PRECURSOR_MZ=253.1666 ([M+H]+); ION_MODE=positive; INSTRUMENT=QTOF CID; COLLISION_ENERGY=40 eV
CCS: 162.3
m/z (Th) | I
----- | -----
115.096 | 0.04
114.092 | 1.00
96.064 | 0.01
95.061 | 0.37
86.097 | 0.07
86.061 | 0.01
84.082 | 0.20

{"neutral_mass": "252.1586", "precursor_ion": "C12H21N4O2+", "fragments": "114.092 C6H12NO+; 95.061 C5H7N2+; 86.097 C5H12N+; 84.082 C5H10N+", "formula": "C12H20N4O2", "rdbe": "5", "groups": "amide; tertiary amine; morpholine; pyrazole", "smiles": "C1(C(=O)NCc2c[nH]nc2C)COCCN1CC"}
